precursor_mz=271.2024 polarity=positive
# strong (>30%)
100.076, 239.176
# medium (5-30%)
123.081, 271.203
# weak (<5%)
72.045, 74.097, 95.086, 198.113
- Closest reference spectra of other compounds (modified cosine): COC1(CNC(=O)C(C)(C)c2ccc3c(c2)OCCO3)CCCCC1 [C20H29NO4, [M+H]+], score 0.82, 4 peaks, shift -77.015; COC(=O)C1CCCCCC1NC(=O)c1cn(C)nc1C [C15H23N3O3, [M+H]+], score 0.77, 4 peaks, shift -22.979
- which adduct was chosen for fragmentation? [M+H]+
- Formula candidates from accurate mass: C14H26N2O3 (+2.9 ppm), C12H23FN6 (-6.3 ppm), C14H26F4 (-7.2 ppm), C7H23FN8O2 (+8.6 ppm)
- Give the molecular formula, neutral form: C14H26N2O3
- What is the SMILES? CCN(CC)C(=O)NC1CCCCCC1C(=O)OC
- Instrument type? Bruker timsTOF Pro 2
- Collision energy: 20 eV
- CCS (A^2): 162.2
